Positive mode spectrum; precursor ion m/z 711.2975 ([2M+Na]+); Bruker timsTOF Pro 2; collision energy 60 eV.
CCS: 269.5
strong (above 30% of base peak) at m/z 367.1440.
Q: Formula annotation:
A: C19H21FN2O3
Q: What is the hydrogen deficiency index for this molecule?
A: 10
